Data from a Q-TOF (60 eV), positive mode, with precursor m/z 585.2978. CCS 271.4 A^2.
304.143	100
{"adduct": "[2M+Na]+", "formula": "C17H19N3O", "rdbe": "10"}
